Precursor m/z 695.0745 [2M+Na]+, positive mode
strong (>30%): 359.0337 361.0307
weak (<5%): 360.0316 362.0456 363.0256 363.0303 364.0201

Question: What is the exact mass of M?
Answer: 336.0432
Question: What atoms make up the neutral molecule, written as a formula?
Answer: C16H14Cl2N2O2
Question: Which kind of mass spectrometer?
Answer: Bruker timsTOF Pro 2
Question: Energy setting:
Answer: 20 eV
Question: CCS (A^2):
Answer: 246.0
